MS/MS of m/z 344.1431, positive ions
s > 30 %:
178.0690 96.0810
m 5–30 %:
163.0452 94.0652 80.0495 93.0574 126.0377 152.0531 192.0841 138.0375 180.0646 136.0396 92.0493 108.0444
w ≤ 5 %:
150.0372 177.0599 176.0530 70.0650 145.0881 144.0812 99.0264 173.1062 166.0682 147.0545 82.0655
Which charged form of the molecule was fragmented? [M+H]+. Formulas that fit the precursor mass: C10H23ClFN7OS (+0.3 ppm), C16H15F2N7 (+0.4 ppm), C9H23FN7O2PS (+0.8 ppm), C18H21N3O2S (+1.1 ppm), C19H22NO3P (+6.1 ppm); 58 CHNOPSFCl formulas within 10 ppm. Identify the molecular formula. C18H21N3O2S. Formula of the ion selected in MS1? C18H22N3O2S+. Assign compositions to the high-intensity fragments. 178.0690 C10H12NS+; 163.0452 C9H9NS+; 96.0810 C6H10N+. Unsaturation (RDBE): 10. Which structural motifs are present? carboxylic acid; tertiary amine; pyridine; piperidine; thiazole. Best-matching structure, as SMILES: O=C(O)c1cccnc1CN1CCC(c2nc3c(s2)CCC3)CC1. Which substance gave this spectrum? 2-[(4-{4H,5H,6H-cyclopenta[d][1,3]thiazol-2-yl}piperidin-1-yl)methyl]pyridine-3-carboxylic acid. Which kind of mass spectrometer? Bruker timsTOF Pro 2. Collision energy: 60 eV. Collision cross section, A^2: 178.7.
